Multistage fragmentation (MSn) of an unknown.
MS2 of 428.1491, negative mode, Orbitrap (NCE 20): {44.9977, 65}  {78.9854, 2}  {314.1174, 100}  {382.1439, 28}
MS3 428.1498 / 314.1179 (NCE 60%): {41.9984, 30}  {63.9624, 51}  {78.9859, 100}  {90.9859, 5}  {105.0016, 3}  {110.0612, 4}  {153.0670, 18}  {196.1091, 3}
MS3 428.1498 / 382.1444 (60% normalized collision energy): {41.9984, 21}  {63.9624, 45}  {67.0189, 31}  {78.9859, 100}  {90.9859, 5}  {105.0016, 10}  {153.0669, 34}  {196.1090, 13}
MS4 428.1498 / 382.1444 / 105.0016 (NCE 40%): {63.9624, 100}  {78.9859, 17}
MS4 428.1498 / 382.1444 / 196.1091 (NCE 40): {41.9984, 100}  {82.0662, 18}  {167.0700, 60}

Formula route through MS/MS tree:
C18H26N3O7S-, minus C5H6O3 gives C13H20N3O4S-
C18H26N3O7S-, minus CH2O2 gives C17H24N3O5S-, minus C14H19N3O3 gives C3H5O2S-
C18H26N3O7S-, minus CH2O2 gives C17H24N3O5S-, minus C8H10O3S gives C9H14N3O2-
adduct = [M+HCOO]-
formula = C17H25N3O5S
smiles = C(=O)(c1ccco1)N1CCCCC1C(=O)NCCN1CCS(=O)(=O)CC1
